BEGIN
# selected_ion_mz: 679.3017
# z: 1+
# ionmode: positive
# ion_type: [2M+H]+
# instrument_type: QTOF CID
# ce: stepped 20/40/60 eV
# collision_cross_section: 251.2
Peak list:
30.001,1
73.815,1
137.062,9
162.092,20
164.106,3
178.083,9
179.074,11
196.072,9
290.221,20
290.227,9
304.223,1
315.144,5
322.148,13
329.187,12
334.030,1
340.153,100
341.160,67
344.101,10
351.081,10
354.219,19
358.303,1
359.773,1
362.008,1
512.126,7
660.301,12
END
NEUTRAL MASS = 339.1471
FORMULA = C20H21NO4
PRECURSOR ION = C40H43N2O8+
FRAGMENTS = 340.153 C20H22NO4+, 164.106 C10H14NO+, 162.092 C10H12NO+
RDBE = 11
SMILES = COc1cccc(C(CC(=O)O)NC(=O)C2CCc3ccccc32)c1
